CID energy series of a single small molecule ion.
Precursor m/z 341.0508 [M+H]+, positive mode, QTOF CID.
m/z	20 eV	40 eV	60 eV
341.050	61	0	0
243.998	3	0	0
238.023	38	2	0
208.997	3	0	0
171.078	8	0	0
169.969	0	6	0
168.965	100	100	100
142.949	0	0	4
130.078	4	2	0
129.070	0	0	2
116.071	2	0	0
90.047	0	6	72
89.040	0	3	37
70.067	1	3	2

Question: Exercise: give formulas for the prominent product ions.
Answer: 238.023 C11H13BrN+; 168.965 C7H6Br+; 90.047 C7H6+; 89.040 C7H5+
Question: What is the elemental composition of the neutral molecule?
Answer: C14H17BrN2O3
Question: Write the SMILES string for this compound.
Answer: C(c1cccc(Br)c1)N(CC(=O)NCC(=O)O)C1CC1
